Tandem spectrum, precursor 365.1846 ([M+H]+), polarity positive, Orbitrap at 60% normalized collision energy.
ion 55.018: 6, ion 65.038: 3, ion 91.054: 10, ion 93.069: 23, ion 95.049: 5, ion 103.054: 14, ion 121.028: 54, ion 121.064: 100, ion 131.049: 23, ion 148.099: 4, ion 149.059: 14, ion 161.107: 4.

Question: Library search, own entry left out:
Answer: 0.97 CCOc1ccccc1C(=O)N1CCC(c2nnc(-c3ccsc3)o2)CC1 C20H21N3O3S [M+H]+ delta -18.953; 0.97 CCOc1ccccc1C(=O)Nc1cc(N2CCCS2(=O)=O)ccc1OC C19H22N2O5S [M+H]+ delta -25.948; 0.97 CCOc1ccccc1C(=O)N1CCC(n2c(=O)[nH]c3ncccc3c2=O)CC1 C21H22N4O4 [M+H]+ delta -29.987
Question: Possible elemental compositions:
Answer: C17H33ClN2S2 (-0.1 ppm), C10H24F4N8S (-2.1 ppm), C22H24N2O3 (-3.8 ppm), C19H34Cl2S (+4.1 ppm), C14H26ClFN6O2 (-4.5 ppm); 30 CHNOPSFCl formulas within 5 ppm
Question: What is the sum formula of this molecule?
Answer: C22H24N2O3
Question: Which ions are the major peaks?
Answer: 149.059 C9H9O2+, 131.049 C9H7O+, 121.064 C8H9O+, 121.028 C7H5O2+, 93.069 C7H9+
Question: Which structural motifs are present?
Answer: amide, benzene ring
Question: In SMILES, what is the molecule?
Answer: CCOc1ccccc1C(=O)Nc1ccc2c(c1)CCCN2C(=O)C1CC1
